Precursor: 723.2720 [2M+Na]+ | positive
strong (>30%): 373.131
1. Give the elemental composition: C16H22N4O3S
2. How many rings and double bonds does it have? 8
3. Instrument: Bruker timsTOF Pro 2
4. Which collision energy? 40 eV
5. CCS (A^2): 266.8
